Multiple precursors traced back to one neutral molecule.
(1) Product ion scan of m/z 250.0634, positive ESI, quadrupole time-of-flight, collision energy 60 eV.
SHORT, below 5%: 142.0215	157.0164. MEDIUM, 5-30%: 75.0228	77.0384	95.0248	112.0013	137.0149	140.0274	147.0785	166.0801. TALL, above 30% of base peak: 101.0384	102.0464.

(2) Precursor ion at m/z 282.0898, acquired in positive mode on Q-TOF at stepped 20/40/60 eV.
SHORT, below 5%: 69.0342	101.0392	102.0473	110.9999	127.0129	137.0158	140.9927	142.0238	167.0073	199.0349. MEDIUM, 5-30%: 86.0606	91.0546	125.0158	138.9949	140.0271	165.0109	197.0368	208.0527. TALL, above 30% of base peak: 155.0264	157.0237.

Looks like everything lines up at 281.0823 from 250.0634 as [M+H-CH3OH]+; 281.0825 from 282.0898 as [M+H]+ neutral.
Question: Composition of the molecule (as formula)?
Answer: C14H16ClNO3
Question: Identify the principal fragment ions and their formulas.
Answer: from the [M+H-CH3OH]+ precursor, 147.0785 C10H11O+; 140.0274 C7H7ClN+; 102.0464 C8H6+; 101.0384 C8H5+; 75.0228 C6H3+
Question: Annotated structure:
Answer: COC(=O)CC(NC(=O)C1CC1)c1ccc(Cl)cc1
Question: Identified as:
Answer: methyl 3-(4-chlorophenyl)-3-(cyclopropylformamido)propanoate
